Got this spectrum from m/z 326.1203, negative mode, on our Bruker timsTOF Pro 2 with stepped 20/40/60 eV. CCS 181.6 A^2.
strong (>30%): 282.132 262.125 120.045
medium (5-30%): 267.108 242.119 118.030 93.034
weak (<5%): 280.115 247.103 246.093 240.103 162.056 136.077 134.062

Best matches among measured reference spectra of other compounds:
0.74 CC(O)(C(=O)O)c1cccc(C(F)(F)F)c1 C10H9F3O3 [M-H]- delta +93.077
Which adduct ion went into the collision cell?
[M-H]-
Candidate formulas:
C16H19F2NO4 (-2.0 ppm), C19H21NO2S (-5.3 ppm), C17H18ClN5 (+7.7 ppm); 48 CHNOPSFCl formulas within 10 ppm
Best-fit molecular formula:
C16H19F2NO4
Major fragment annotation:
282.132 C15H18F2NO2-; 267.108 C14H15F2NO2-; 262.125 C15H17FNO2-; 242.119 C15H16NO2-; 162.056 C9H8NO2-; 120.045 C7H6NO-; 118.030 C7H4NO-; 93.034 C6H5O-
In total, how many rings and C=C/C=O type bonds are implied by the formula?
7
Which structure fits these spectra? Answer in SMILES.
COc1ccc(C(NC(=O)C2CCC(F)(F)CC2)C(=O)O)cc1
